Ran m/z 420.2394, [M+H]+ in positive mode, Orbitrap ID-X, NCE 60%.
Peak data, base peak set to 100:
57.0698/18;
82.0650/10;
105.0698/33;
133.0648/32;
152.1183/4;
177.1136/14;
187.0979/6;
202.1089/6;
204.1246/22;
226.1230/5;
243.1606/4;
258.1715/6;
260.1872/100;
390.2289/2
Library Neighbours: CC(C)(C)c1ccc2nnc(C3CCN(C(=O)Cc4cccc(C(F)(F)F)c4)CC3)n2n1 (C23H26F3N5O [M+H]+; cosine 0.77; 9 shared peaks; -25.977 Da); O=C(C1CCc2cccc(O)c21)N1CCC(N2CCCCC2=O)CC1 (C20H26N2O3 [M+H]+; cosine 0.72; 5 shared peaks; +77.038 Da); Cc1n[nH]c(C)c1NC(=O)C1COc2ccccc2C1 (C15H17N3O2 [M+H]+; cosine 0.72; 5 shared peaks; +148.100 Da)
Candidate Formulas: C24H29N5O2 (0.0 ppm), C24H37NOS2 (+1.1 ppm), C21H30FN5O3 (-2.7 ppm), C21H35F2NO3S (+3.7 ppm); 36 CHNOPSFCl formulas within 5 ppm
Formula: C24H29N5O2
Fragments: 260.1872 C14H22N5+; 133.0648 C9H9O+; 105.0698 C8H9+
Smiles: n1c(C(C)(C)C)ccc2nnc(C3CCN(C(=O)C4COc5ccccc5C4)CC3)n12
Name: 4-{6-tert-butyl-[1,2,4]triazolo[4,3-b]pyridazin-3-yl}-1-(3,4-dihydro-2H-1-benzopyran-3-carbonyl)piperidine
